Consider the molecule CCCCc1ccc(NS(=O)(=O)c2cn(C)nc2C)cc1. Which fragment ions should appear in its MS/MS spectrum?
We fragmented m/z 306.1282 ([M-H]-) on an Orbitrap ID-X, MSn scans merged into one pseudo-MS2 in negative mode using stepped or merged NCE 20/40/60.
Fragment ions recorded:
Tall: 95.0614 [C5H7N2-] / 306.1283 [C15H20N3O2S-] / 159.0229 [C5H7N2O2S-] | Medium: 54.0348 / 80.0380 [C4H4N2-] / 263.0732 [C12H13N3O2S-] / 65.0145 | Short: 93.0458 [C5H5N2-]
